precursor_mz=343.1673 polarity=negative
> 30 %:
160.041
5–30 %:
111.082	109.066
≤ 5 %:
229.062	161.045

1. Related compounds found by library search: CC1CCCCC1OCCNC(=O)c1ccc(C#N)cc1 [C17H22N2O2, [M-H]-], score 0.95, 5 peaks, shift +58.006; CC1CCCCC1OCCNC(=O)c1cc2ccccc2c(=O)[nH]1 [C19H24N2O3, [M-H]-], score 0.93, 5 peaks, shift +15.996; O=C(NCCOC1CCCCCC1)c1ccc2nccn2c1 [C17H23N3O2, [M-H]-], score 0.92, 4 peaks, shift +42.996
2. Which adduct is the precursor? [M-H]-
3. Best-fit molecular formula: C19H24N2O4
4. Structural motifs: amide; imide; benzene ring
5. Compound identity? 2-methyl-N-{2-[(2-methylcyclohexyl)oxy]ethyl}-1,3-dioxo-2,3-dihydro-1H-isoindole-5-carboxamide
6. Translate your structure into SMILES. CC1CCCCC1OCCNC(=O)c1ccc2c(c1)C(=O)N(C)C2=O
7. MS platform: Bruker timsTOF Pro 2
8. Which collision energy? 40 eV
9. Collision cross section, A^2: 188.9
